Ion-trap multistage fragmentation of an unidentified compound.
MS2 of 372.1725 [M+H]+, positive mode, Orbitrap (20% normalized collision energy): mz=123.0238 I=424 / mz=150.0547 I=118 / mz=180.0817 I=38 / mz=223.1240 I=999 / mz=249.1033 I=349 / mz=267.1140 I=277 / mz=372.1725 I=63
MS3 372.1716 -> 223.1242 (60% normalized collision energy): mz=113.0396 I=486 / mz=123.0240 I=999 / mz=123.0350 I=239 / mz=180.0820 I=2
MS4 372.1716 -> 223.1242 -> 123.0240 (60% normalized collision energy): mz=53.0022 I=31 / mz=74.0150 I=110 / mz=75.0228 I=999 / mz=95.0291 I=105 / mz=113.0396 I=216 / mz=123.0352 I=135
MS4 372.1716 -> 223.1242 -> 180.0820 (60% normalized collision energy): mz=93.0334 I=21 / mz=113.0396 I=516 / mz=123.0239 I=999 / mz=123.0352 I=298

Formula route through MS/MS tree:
C20H23FN3O3+ -(C8H7NO2)-> C12H16FN2O+ -(C5H12N2)-> C7H4FO+
C20H23FN3O3+ -(C8H7NO2)-> C12H16FN2O+ -(C2H5N)-> C10H11FNO+
{"formula": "C20H22FN3O3", "smiles": "COc1ccccc1NC(=O)N1CCCN(C(=O)c2cccc(F)c2)CC1"}
